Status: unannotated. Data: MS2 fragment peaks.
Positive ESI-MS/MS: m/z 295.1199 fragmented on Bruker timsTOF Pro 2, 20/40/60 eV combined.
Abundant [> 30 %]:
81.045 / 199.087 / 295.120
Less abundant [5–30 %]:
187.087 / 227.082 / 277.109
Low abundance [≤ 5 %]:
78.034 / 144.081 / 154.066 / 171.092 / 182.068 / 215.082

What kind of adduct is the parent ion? [M+H]+
Candidate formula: C16H14N4O2
Detected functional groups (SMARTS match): amide; benzene ring; pyridine; pyrazole
Proposed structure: n1cccn1CC(=O)Nc1cccc(Oc2ccccn2)c1
Compound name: 2-(1H-pyrazol-1-yl)-N-[3-(pyridin-2-yloxy)phenyl]acetamide
